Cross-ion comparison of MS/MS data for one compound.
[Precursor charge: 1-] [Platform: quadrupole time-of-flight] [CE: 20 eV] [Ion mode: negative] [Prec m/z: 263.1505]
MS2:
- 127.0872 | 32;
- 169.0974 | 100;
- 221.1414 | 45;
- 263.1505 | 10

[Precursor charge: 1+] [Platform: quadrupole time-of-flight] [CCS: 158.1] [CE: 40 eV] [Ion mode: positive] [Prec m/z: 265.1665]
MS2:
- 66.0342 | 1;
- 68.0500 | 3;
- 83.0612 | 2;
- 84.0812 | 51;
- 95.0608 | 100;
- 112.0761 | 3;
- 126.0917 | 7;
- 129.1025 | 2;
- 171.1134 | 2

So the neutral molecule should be 264.1578 from 263.1505 as [M-H]-, 264.1592 from 265.1665 as [M+H]+.
What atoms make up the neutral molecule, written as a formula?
C13H20N4O2
Determine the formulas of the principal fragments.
from the [M-H]- precursor, 221.1414 C11H17N4O-, 169.0974 C8H13N2O2-, 127.0872 C6H11N2O-
SMILES:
CC(=O)N1CCC(C)(C(=O)NCc2c[nH]nc2C)C1
